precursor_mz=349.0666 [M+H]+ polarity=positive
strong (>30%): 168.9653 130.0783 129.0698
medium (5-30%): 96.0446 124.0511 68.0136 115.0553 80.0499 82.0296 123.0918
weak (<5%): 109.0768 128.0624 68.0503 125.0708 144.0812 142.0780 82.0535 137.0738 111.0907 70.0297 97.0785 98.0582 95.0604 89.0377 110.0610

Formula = C15H17BrN4O
Smiles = CCn1cc(C(=O)N2CC(Cc3ccccc3Br)C2)nn1
Instrument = Bruker timsTOF Pro 2
Collision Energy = 40 eV
Ccs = 255.5
